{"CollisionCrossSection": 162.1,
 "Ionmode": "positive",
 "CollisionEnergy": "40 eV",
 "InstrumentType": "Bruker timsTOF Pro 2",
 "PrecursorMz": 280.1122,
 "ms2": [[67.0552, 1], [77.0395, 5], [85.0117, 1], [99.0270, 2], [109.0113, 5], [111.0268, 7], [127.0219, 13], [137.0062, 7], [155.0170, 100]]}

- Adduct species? [M+H]+
- Mass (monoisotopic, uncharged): 279.1041
- The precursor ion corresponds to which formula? C13H18N3O2S+
- Peak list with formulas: 155.0170 C7H7O2S+, 137.0062 C7H5OS+, 127.0219 C6H7OS+, 111.0268 C6H7S+, 109.0113 C6H5S+
- Peak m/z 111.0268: C6H7S+
- Name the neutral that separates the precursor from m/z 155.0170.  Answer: C6H11N3
- Formula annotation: C13H17N3O2S
- Determine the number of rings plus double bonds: 7
- functional_groups: carboxylic acid; tertiary amine; thiophene; pyrazole
- Molecular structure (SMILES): Cc1sc(C(=O)O)cc1CN(C)CCn1cccn1
